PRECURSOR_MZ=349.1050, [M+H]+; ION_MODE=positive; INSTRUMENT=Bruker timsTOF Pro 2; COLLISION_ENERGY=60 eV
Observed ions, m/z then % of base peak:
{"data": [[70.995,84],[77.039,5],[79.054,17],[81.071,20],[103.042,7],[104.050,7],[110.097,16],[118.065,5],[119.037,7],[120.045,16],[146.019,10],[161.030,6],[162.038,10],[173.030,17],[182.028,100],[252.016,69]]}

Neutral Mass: 348.0966
Precursor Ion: C17H21N2O2S2+
Formula: C17H20N2O2S2
Groups: sulfone; tertiary amine; benzene ring; pyrrolidine; thiazole
Smiles: CS(=O)(=O)c1ccc(-c2nc(CN3C4CCC3CC4)cs2)cc1
